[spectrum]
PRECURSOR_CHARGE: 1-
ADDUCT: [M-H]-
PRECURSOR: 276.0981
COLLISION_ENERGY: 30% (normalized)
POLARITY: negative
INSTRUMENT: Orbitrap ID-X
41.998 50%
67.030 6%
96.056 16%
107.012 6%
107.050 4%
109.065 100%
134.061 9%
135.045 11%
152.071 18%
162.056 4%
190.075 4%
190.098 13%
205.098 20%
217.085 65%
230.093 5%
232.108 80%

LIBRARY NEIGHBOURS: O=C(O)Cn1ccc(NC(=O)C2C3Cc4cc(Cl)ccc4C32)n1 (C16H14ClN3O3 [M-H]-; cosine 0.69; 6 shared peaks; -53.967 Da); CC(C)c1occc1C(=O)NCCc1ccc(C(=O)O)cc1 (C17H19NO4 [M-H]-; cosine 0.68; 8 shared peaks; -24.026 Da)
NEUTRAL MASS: 277.1063
FORMULA: C13H15N3O4
PRECURSOR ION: C13H14N3O4-
FRAGMENTS: 232.108 C12H14N3O2-; 217.085 C11H11N3O2-; 109.065 C7H9O-
SMILES: Cc1oc(C)c(C(=O)Nc2cnn(CC(=O)O)c2)c1C
